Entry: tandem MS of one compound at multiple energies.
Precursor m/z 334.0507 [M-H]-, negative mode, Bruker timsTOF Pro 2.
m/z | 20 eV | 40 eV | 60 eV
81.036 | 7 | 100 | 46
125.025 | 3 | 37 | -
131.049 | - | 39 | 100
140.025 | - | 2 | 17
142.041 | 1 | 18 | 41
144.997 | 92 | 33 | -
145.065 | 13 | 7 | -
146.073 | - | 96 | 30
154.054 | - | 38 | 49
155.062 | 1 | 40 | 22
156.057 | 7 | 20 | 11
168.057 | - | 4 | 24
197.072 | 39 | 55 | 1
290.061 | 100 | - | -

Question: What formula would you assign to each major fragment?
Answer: 290.061 C13H12N3O3S-; 146.073 C8H8N3-; 144.997 C5H5O3S-; 125.025 C6H5O3-; 81.036 C5H5O-
Question: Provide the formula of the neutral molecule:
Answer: C14H13N3O5S
Question: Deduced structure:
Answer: CNc1ccc(C#N)cc1NS(=O)(=O)c1cc(C(=O)O)oc1C
